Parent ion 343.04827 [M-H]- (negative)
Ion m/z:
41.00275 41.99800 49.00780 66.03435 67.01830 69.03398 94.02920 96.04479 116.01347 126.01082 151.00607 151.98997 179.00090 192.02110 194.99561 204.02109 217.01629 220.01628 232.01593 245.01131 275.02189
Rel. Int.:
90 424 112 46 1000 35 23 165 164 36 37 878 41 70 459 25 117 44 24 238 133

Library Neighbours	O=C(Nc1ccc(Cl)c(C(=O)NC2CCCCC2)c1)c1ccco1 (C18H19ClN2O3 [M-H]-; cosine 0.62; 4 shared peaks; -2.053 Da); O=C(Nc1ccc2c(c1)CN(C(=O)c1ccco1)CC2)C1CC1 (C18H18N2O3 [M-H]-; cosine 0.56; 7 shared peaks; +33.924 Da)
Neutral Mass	344.0564
Candidate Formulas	C17H13ClN2O4 (-2.4 ppm), C14H13FO9 (+3.4 ppm), C15H12ClF3N2O2 (+4.7 ppm), C10H12N6O6S (+4.8 ppm); 58 CHNOPSFCl formulas within 5 ppm
Formula	C17H13ClN2O4
Diagnostic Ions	41.99800 = cyanate
Smiles	O=C(Nc1ccc(Cl)cc1C(=O)NCc1ccco1)c1ccco1
Instrument	Orbitrap ID-X
Collision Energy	NCE 60
